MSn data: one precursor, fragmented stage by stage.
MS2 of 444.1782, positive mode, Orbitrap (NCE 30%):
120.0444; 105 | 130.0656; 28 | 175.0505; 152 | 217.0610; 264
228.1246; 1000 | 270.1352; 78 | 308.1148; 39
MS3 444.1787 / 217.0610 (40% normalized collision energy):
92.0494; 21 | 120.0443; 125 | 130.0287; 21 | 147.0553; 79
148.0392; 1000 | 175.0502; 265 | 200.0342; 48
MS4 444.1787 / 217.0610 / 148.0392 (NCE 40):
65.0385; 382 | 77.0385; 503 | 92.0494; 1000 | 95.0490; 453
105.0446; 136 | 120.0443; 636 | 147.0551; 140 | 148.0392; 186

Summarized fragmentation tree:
C23H22N7O3+, minus C12H13N5 gives C11H9N2O3+, minus C3H3NO gives C8H6NO2+
Adduct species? [M+H]+. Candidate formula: C23H21N7O3. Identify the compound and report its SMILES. O=C(CC1NC(=O)c2ccccc2NC1=O)Nc1n[nH]c(CCc2c[nH]c3ccccc23)n1.
